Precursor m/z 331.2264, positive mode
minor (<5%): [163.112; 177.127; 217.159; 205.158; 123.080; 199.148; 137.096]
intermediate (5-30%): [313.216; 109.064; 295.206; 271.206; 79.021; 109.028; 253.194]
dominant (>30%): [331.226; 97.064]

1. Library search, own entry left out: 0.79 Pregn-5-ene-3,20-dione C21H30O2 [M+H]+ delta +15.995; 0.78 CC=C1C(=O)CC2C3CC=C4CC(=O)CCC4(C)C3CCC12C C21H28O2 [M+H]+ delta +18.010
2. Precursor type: [M+H]+
3. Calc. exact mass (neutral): 330.2195
4. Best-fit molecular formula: C21H30O3
5. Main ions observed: 313.216 C21H29O2+, 295.206 C21H27O+, 271.206 C19H27O+, 109.064 C7H9O+, 97.064 C6H9O+
6. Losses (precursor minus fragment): H2O (water) to 313.216, H4O2 (two waters) to 295.206
7. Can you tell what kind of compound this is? Steroids and steroid derivatives / Pregnane steroids
8. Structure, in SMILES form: CC(=O)C1(O)CCC2C3CCC4=CC(=O)CCC4(C)C3CCC21C
9. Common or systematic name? hydroxyprogesterone
10. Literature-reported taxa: Homo sapiens
11. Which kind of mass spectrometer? Orbitrap ID-X
12. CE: NCE 20
